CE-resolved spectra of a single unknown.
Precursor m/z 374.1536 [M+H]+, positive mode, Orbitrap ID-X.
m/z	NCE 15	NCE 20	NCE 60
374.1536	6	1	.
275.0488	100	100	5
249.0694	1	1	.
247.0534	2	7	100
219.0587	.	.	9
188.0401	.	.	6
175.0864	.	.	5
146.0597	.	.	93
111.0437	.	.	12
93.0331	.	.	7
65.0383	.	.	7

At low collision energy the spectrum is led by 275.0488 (C13H11N2O3S+); at high energy, 247.0534 (C12H11N2O2S+) takes over.
{"formula": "C19H23N3O3S", "smiles": "n1(-c2ccccc2OC)ccnc(SCC(=O)NC2CCCCC2)c1=O"}
